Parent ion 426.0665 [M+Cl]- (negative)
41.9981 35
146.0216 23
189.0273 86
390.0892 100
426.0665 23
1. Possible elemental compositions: C15H22ClN3O5S (+0.6 ppm), C19H16F3N3OS (+1.2 ppm), C13H24ClFNO7P (+2.1 ppm), C14H27Cl2NO5S (-4.1 ppm), C15H23FN3O2PS2 (+4.5 ppm); 79 CHNOPSFCl formulas within 5 ppm
2. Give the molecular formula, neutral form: C19H16F3N3OS
3. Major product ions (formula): 390.0892 C19H15F3N3OS-; 41.9981 CNO-
4. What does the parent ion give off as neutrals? ClH (hydrogen chloride) to 390.0892
5. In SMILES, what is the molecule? Cc1sc(CCNC(=O)c2ccc(C(F)(F)F)nc2)nc1-c1ccccc1
6. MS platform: Orbitrap ID-X
7. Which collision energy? merged NCE 15/20/60
